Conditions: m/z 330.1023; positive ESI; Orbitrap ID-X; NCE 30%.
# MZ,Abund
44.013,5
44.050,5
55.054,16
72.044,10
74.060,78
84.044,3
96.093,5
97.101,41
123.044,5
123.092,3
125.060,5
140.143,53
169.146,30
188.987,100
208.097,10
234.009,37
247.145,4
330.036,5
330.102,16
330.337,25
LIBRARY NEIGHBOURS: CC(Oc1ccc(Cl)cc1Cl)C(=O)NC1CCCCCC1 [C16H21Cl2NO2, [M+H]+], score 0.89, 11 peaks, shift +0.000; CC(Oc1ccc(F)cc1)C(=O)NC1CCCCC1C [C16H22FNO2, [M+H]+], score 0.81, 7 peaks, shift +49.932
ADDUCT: [M+H]+
FORMULA: C16H21Cl2NO2
FRAGMENTS: 234.009 C9H10Cl2NO2+; 188.987 C8H7Cl2O+; 169.146 C10H19NO+; 140.143 C9H18N+; 97.101 C7H13+; 74.060 C3H8NO+; 72.044 C3H6NO+; 55.054 C4H7+
RDBE: 6
GROUPS: amide, benzene ring, aryl chloride
SMILES: CC(Oc1ccc(Cl)cc1Cl)C(=O)NC1CCCCC1C
